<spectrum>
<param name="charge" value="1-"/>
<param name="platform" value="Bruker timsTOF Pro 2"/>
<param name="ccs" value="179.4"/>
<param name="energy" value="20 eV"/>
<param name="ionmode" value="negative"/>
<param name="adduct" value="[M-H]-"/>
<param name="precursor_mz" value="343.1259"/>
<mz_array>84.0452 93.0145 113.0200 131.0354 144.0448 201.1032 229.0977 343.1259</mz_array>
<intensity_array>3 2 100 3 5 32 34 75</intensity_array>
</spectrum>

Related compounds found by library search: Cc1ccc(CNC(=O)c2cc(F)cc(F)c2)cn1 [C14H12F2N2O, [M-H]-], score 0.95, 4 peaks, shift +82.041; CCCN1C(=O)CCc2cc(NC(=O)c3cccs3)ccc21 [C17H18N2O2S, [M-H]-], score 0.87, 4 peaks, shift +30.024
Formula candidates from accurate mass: C19H18F2N2O2 (-1.3 ppm), C15H25N2O3PS (+2.4 ppm), C12H18F2N8S (-3.3 ppm), C22H20N2S (-4.5 ppm); 72 CHNOPSFCl formulas within 10 ppm
Formula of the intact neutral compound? C19H18F2N2O2
What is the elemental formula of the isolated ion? C19H17F2N2O2-
Give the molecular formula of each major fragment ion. 229.0977 C13H13N2O2-; 201.1032 C12H13N2O-; 113.0200 C6H3F2-
Can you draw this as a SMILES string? c1cc(F)c(F)c(C(=O)NCc2ccccc2CN2CCCC2=O)c1
